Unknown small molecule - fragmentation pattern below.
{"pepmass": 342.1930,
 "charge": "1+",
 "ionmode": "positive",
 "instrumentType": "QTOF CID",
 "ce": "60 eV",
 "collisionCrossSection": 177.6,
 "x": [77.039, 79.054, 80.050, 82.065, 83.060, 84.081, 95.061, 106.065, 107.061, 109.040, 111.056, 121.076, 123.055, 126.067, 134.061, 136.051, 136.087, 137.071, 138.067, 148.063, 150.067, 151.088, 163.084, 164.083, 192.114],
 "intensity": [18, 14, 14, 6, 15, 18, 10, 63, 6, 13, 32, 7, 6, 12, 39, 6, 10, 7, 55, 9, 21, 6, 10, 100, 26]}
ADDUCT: [M+H]+
FORMULA: C18H23N5O2
SMILES: Cc1ccc(CC(=O)NC2CCCN(c3nccn(C)c3=O)C2)cn1
NAME: N-[1-(4-methyl-3-oxo-3,4-dihydropyrazin-2-yl)piperidin-3-yl]-2-(6-methylpyridin-3-yl)acetamide
